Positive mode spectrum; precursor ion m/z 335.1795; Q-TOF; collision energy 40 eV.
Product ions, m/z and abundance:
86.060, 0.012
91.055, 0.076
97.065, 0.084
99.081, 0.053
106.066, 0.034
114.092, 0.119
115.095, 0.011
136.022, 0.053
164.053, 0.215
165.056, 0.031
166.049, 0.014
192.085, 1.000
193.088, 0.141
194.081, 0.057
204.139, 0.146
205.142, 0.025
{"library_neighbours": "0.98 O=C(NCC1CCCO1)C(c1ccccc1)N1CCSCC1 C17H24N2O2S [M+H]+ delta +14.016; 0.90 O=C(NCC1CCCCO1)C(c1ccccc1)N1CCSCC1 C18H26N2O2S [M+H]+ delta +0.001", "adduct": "[M+H]+", "formula": "C18H26N2O2S", "precursor_ion": "C18H27N2O2S+", "fragments": "204.139 C13H18NO+; 192.085 C11H14NS+; 164.053 C9H10NS+", "smiles": "C(=O)(NC(C)C1CCCO1)C(c1ccccc1)N1CCSCC1"}
